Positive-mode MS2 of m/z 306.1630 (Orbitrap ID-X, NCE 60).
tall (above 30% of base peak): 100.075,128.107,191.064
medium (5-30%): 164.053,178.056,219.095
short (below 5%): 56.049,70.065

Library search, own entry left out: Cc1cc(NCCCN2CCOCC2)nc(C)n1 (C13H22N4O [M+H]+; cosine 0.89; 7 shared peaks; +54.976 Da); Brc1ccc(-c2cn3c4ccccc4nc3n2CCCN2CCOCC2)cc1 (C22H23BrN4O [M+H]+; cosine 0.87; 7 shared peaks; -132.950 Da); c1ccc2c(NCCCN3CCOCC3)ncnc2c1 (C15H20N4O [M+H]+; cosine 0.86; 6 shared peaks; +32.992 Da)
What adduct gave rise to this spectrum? [M+H]+
What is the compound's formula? C16H23N3OS
Best-matching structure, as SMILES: Cc1ccc2sc(NCCCN3CCOCC3)nc2c1C
